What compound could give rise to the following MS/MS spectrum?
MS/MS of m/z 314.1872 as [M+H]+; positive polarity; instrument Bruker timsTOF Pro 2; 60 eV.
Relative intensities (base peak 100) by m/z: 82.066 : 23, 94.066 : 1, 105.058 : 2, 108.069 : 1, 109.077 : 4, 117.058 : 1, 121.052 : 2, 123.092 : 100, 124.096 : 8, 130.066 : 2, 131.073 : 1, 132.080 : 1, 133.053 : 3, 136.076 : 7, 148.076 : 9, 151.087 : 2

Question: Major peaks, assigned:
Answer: 148.076 C9H10NO+; 136.076 C8H10NO+; 133.053 C8H7NO+; 123.092 C7H11N2+; 109.077 C6H9N2+; 82.066 C5H8N+
Question: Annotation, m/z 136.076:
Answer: C8H10NO+
Question: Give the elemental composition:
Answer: C18H23N3O2
Question: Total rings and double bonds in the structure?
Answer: 9
Question: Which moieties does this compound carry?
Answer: amide, methoxy, benzene ring, pyrazole
Question: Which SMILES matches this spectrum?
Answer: c1cc(OC)cc2c1N(C(=O)Cc1c(C)nn(C)c1C)CCC2
